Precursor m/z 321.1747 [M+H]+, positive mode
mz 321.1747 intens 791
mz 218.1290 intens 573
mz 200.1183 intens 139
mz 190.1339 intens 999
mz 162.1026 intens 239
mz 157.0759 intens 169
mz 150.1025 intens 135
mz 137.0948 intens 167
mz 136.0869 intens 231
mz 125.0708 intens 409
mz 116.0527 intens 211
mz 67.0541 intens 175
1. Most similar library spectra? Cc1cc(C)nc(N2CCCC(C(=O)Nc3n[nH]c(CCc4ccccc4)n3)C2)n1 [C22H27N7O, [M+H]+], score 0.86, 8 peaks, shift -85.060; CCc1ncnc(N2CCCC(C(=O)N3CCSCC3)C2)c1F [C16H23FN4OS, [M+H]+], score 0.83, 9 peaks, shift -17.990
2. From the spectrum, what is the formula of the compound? C16H24N4OS
3. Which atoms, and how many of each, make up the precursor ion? C16H25N4OS+
4. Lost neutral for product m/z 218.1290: C4H9NS
5. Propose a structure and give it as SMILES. Cc1cc(N2CCCC(C(=O)N3CCSCC3)C2)nc(C)n1
6. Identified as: 4-[1-(2,6-dimethylpyrimidin-4-yl)piperidine-3-carbonyl]thiomorpholine
7. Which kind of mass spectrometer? Orbitrap ID-X
8. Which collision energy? NCE 60%
